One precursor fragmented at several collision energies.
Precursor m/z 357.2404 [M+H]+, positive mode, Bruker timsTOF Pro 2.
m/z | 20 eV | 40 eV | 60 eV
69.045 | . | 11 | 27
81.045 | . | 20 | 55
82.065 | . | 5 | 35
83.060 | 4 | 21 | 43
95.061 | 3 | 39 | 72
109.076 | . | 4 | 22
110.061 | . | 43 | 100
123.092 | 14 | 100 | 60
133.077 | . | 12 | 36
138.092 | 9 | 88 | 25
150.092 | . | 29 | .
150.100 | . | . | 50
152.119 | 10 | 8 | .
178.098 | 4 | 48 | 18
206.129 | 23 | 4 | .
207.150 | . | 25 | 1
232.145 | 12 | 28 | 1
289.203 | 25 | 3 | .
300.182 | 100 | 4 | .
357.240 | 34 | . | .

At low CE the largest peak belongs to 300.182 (C16H22N5O+); by high CE, 110.061 (C6H8NO+) is largest.
Assign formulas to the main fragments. 300.182 C16H22N5O+; 289.203 C16H25N4O+; 232.145 C13H18N3O+; 207.150 C12H19N2O+; 206.129 C11H16N3O+; 178.098 C9H12N3O+; 150.092 C9H12NO+; 138.092 C8H12NO+. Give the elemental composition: C19H28N6O. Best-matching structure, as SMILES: C1(NC(C)CCn2cccn2)CCC(=O)N(C2CC2)C1c1nccn1C.
